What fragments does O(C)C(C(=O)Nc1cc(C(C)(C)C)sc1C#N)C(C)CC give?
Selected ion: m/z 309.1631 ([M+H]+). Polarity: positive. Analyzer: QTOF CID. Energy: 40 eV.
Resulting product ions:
69.0706	0.30
101.0966	0.57
125.0170	0.19
164.0408	0.17
166.0566	0.16
181.0798	1.00
192.0356	0.48
207.0593	0.74
